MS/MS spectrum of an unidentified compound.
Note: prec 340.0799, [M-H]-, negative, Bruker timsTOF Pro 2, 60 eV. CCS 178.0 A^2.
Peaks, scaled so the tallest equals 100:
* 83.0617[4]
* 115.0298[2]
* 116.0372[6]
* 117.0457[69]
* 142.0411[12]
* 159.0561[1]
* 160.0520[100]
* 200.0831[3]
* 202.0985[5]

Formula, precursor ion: C14H18N3O3S2-. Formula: C14H19N3O3S2. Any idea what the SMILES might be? CC(C)n1c(SCCCS(N)(=O)=O)nc2ccccc2c1=O.
